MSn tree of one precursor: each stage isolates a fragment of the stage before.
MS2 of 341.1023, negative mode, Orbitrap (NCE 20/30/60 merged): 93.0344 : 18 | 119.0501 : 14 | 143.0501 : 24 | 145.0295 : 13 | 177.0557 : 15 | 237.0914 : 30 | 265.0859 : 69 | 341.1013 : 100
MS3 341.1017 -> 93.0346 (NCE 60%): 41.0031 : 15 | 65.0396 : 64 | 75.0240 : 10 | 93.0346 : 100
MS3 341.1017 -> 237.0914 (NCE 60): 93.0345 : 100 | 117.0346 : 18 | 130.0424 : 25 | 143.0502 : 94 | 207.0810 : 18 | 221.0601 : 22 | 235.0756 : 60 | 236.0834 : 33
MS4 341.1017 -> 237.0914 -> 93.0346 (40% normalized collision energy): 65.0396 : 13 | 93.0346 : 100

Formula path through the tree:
C19H17O6- -(C13H12O5)-> C6H5O-
C19H17O6- -(C3H4O4)-> C16H13O2- -(C10H8O)-> C6H5O-
Which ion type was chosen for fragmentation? [M-H]-. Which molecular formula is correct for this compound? C19H18O6. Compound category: Benzenoids > Phenols > 1-hydroxy-2-unsubstituted benzenoids. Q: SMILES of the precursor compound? COC(=O)C1C(c2ccc(O)cc2)C(C(=O)O)C1c1ccc(O)cc1.
